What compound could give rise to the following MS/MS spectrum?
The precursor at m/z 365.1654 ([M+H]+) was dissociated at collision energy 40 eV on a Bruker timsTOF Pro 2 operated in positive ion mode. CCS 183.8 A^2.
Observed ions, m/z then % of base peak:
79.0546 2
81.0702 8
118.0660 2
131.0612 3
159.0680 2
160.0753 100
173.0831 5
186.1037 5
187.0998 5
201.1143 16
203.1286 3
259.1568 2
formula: C17H24N4O3S
smiles: CC(C)n1cnnc1-c1ccccc1NS(=O)(=O)CC1CCCCO1
